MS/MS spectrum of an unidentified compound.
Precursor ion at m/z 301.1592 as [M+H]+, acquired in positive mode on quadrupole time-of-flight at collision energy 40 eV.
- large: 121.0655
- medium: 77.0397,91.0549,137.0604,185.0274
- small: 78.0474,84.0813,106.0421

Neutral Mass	300.1508
Precursor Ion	C14H25N2O3S+
Fragments	185.0274 C8H9O3S+, 121.0655 C8H9O+, 106.0421 C7H6O+, 91.0549 C7H7+, 77.0397 C6H5+
Formula	C14H24N2O3S
Groups	methoxy, primary amine, sulfonamide, benzene ring
Smiles	CCC(N)(CC)CNS(=O)(=O)c1ccc(OC)cc1C
